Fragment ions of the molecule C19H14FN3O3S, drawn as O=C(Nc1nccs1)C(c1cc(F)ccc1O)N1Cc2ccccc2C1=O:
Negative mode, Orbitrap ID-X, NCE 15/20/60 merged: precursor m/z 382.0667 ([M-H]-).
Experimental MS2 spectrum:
{"productMz": [65.0141, 71.9909, 99.0019, 151.0197, 249.0131, 254.0613, 282.0561, 382.0649],
 "y": [9, 3, 40, 33, 3, 16, 100, 18],
 "label": ["", "", "C3H3N2S-", "C8H4FO2-", "", "", "", "C19H13FN3O3S-"]}
